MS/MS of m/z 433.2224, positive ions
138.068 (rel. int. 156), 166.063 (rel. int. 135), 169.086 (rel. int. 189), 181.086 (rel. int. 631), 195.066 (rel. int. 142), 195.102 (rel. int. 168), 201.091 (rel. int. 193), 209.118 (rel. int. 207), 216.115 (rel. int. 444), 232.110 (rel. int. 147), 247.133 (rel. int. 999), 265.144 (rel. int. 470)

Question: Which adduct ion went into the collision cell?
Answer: [M+H]+
Question: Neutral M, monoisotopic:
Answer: 432.2148
Question: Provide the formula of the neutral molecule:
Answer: C24H32O7
Question: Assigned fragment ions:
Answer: 265.144 C15H21O4+; 247.133 C15H19O3+; 216.115 C14H16O2+; 209.118 C12H17O3+; 181.086 C10H13O3+
Question: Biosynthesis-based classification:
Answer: Shikimates and Phenylpropanoids / Lignans / Furanoid lignans
Question: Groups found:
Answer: methoxy, benzene ring
Question: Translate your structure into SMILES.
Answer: COc1cc(C2OC(c3cc(OC)c(OC)c(OC)c3)C(C)C2C)cc(OC)c1OC
Question: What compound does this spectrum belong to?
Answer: (2R,3R,4R,5R)-3,4-dimethyl-2,5-bis(3,4,5-trimethoxyphenyl)oxolane
Question: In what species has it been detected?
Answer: Virola surinamensis, Piper solmsianum and 2 more
Question: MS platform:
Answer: Orbitrap ID-X
Question: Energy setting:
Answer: merged NCE 15/20/30/60
